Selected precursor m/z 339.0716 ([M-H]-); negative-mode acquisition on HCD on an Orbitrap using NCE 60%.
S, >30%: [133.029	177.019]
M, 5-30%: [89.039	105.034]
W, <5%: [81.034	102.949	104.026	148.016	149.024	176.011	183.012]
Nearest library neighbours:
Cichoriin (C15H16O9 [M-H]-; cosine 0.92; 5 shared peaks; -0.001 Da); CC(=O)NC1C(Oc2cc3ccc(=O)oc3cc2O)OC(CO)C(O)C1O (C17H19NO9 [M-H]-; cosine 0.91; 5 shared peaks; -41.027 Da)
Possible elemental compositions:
C15H16O9 (-1.6 ppm), C20H12N4S (+1.8 ppm), C16H17FO5S (+2.4 ppm), C13H22Cl2N2O2S (+2.9 ppm), C12H16F3N2O4P (-3.2 ppm); 50 CHNOPSFCl formulas within 5 ppm
Which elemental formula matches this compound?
C15H16O9
What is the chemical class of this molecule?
Coumarins and derivatives / Coumarin glycosides
Metabolite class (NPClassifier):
Shikimates and Phenylpropanoids; Coumarins
Substructure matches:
phenol; alcohol; glycoside; benzene ring
Name:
Esculin
Structure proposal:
O=c1ccc2cc(OC3OC(CO)C(O)C(O)C3O)c(O)cc2o1
